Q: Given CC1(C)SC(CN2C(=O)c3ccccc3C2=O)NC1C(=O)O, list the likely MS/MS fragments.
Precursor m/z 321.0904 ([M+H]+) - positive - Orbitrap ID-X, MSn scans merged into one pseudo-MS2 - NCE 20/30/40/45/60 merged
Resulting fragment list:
ms2 = {171.0552: 100, 143.0602: 58, 116.0494: 37, 89.0385: 36, 189.0657: 34, 321.0891: 28, 63.0228: 20, 275.0849: 19, 87.0260: 15, 130.0398: 13, 128.0527: 13, 65.0385: 10, 58.9949: 10, 142.0524: 8, 228.0656: 6, 75.0228: 6, 92.0494: 6, 102.0346: 6, 115.0210: 5, 70.0648: 5}
